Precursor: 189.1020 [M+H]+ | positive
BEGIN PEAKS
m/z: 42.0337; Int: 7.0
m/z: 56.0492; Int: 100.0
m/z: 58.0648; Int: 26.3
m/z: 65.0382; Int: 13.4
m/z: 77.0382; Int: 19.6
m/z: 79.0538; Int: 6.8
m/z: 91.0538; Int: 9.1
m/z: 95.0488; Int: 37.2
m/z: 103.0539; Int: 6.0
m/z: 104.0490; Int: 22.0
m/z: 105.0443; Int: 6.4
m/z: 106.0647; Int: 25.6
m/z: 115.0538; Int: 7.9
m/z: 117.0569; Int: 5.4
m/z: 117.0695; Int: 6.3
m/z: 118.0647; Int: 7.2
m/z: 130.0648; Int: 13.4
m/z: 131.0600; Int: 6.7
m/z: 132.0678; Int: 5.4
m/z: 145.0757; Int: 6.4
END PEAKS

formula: C11H12N2O
class: Organoheterocyclic compounds > Azoles > Pyrazoles
name: antipyrine
smiles: Cc1cc(=O)n(-c2ccccc2)n1C
reported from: Homo sapiens
instrument: Orbitrap ID-X
collision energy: NCE 60
